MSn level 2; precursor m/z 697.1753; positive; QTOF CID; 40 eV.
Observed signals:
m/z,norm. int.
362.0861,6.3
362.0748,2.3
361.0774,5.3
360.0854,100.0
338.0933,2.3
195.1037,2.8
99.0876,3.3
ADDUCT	[2M+Na]+
NEUTRAL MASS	337.0919
FORMULA	C15H19N3O2S2
